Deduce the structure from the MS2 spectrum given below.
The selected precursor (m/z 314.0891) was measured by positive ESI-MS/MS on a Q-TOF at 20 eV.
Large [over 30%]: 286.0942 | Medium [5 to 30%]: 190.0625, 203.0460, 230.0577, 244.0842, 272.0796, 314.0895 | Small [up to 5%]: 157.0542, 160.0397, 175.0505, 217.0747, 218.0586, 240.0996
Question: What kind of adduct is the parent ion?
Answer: [M+H]+
Question: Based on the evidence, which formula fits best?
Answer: C14H11N5O4
Question: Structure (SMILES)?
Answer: Cc1nc(Cn2nc(-c3cccc([N+](=O)[O-])c3)ccc2=O)no1
